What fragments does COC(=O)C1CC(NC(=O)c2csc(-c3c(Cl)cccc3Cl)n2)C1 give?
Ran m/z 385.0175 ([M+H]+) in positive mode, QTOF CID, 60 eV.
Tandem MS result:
227.9448 (100) / 255.9395 (65) / 183.9727 (51) / 192.9755 (33) / 195.9722 (30) / 84.9753 (20) / 200.9337 (9) / 220.9706 (7) / 171.9724 (6) / 170.9650 (4) / 144.9617 (4) / 81.0342 (3) / 156.9623 (3) / 191.9673 (3) / 188.9332 (3) / 254.9557 (3)
